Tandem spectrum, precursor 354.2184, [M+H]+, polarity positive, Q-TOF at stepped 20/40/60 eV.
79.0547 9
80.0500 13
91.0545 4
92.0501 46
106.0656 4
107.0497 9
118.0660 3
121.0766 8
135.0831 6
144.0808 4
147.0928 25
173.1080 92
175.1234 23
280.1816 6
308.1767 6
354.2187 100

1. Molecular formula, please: C21H27N3O2
2. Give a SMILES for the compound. CCOC(C(=O)NC1CCN(Cc2ccncc2)CC1)c1ccccc1
3. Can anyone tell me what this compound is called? 2-ethoxy-2-phenyl-N-{1-[(pyridin-4-yl)methyl]piperidin-4-yl}acetamide
